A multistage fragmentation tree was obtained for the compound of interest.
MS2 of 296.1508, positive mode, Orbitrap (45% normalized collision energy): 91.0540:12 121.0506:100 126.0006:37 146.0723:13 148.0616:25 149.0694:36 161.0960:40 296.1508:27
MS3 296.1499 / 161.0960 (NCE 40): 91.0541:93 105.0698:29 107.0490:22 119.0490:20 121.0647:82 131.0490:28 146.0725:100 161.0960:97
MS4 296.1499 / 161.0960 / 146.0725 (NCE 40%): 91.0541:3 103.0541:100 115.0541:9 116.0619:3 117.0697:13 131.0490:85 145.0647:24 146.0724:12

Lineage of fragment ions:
C16H18N5O+, minus C5H5N5 gives C11H13O+, minus CH3 gives C10H10O+
- What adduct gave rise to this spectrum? [M+H]+
- what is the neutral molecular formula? C16H17N5O
- Enter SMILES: COc1ccc(C2CCCN2c2ccc3nncn3n2)cc1
